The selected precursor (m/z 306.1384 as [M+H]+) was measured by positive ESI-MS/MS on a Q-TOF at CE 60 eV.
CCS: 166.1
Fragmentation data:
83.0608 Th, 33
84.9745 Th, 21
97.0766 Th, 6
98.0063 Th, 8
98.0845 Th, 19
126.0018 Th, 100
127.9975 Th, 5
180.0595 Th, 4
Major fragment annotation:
126.0018 C5H4NOS+, 98.0845 C5H10N2+, 83.0608 C4H7N2+
Q: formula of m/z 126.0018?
C5H4NOS+
To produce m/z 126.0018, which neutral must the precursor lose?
C9H16N4
Formula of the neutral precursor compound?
C14H19N5OS
Ring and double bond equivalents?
8
Predicted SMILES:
Cc1nscc1C(=O)N1CCN(C)C(c2nccn2C)C1
